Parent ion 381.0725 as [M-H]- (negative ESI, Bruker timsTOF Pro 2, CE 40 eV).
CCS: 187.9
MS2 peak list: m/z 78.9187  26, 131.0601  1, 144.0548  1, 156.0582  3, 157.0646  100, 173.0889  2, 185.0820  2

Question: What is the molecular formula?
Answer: C19H19BrN4
Question: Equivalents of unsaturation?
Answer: 12
Question: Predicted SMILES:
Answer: c1cnc(C(NCC2(c3cccc(Br)c3)CC2)c2cccnc2)[nH]1
